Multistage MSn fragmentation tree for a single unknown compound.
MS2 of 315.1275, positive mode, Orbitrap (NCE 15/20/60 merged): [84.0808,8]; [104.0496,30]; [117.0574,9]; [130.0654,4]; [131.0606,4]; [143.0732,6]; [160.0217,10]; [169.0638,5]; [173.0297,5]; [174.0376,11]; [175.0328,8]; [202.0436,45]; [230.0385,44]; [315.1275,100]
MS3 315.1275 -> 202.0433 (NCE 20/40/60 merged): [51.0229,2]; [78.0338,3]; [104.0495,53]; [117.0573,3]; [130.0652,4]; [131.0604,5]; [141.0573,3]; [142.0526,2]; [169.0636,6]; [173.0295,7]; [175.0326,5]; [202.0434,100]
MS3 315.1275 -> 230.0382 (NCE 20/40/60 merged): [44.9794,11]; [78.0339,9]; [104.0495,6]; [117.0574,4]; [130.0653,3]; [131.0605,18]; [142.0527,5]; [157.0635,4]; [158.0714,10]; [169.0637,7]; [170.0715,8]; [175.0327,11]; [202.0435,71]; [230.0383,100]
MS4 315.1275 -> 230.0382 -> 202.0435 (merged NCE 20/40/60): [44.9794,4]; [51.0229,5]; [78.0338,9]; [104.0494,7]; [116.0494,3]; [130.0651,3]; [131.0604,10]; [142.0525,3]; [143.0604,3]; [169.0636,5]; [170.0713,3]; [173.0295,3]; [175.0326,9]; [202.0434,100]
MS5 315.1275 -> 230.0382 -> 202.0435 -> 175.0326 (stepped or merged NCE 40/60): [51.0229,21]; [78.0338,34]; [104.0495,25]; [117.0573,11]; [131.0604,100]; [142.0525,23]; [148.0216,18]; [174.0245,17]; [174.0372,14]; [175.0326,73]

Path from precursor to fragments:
C16H19N4OS+ -(C6H11NO)-> C10H8N3S+
C16H19N4OS+ -(C5H11N)-> C11H8N3OS+ -(CO)-> C10H8N3S+ -(CHN)-> C9H7N2S+
1. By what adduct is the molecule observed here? [M+H]+
2. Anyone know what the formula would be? C16H18N4OS
3. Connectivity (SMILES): O=C(CSc1ccc(-c2ccncc2)nn1)N1CCCCC1
